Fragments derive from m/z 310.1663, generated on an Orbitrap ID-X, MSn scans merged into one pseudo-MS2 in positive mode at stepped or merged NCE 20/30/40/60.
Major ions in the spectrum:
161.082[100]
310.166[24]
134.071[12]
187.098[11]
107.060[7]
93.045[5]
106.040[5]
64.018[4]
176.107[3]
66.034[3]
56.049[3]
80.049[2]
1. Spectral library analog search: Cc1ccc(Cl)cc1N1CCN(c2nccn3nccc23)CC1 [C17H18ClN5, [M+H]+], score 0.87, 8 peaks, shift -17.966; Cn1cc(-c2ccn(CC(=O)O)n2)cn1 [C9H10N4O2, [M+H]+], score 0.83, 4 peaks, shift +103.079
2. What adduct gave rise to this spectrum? [M+H]+
3. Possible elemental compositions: C17H19N5O (+0.2 ppm), C13H24FNO6 (+0.8 ppm), C17H27NS2 (+1.7 ppm), C9H23N7O3S (+2.3 ppm); 10 CHNOPSFCl formulas within 5 ppm
4. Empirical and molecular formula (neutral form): C17H19N5O
5. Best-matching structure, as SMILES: COc1cccc(N2CCN(c3nccn4nccc34)CC2)c1
6. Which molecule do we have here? 1-(3-methoxyphenyl)-4-{pyrazolo[1,5-a]pyrazin-4-yl}piperazine
